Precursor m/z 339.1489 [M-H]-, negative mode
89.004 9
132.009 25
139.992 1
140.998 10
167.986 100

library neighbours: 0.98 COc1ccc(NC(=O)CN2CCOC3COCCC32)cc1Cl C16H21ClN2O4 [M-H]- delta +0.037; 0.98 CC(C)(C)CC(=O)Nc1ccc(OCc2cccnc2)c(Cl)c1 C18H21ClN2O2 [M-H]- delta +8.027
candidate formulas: C17H25ClN2O3 (+2.4 ppm), C15H21F5N2O (-3.6 ppm), C10H21F5N4O3 (+8.2 ppm), C11H24N4O8 (-9.5 ppm); 48 CHNOPSFCl formulas within 10 ppm
formula: C17H25ClN2O3
precursor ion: C17H24ClN2O3-
smiles: C1COCCC1NC(C(=O)Nc1ccc(OC)c(Cl)c1)C(C)C
instrument: Bruker timsTOF Pro 2
collision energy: 60 eV
ccs: 188.0
